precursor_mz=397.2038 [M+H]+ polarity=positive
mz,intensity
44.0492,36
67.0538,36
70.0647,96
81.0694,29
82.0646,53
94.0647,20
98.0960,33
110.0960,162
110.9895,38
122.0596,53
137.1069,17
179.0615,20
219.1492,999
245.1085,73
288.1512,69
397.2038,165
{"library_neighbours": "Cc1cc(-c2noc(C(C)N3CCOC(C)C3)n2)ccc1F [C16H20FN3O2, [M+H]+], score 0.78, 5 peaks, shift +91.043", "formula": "C22H25FN4O2", "precursor_ion": "C22H26FN4O2+", "fragments": "219.1492 C13H19N2O+; 110.0960 C7H12N+; 70.0647 C4H8N+", "groups": "tertiary amine; benzene ring; piperidine; pyrimidine; aryl fluoride", "smiles": "Cc1nc2cc(F)ccc2c(=O)n1CC1CCN(Cc2cc(C3CC3)on2)CC1", "instrument": "Orbitrap ID-X", "collision_energy": "merged NCE 20/30/60"}
